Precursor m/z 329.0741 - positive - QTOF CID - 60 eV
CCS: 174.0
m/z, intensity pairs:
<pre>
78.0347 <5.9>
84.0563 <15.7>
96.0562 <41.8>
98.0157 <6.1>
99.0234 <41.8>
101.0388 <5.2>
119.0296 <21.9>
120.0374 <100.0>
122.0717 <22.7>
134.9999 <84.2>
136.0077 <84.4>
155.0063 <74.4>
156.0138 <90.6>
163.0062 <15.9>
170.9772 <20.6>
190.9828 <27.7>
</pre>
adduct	[M+H]+
neutral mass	328.0658
precursor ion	C14H16Cl2FN4+
fragments	190.9828 C8H6Cl2F+, 156.0138 C8H6ClF+, 155.0063 C8H5ClF+, 134.9999 C8H4Cl+, 122.0717 C6H8N3+, 120.0374 C8H5F+, 119.0296 C8H4F+, 96.0562 C4H6N3+
formula	C14H15Cl2FN4
rdbe	8
groups	secondary amine; benzene ring; aryl fluoride; aryl chloride
smiles	CC(NC1CCc2ncnn2C1)c1cc(Cl)cc(Cl)c1F
name	N-[1-(3,5-dichloro-2-fluorophenyl)ethyl]-5H,6H,7H,8H-[1,2,4]triazolo[1,5-a]pyridin-6-amine
